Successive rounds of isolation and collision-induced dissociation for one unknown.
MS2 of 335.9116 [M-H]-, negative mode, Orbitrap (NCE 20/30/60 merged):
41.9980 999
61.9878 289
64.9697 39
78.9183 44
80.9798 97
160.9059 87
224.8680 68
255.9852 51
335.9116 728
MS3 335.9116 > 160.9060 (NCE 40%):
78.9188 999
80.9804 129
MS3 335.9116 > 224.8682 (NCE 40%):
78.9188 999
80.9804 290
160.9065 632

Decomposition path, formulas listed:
C8H7BrN3O3S2- -(C4H5N3O3S)-> C4H2BrS-
C8H7BrN3O3S2- -(C4H5N3O)-> C4H2BrO2S2-
FORMULA	C8H8BrN3O3S2
SMILES	Cc1noc(CNS(=O)(=O)c2ccc(Br)s2)n1
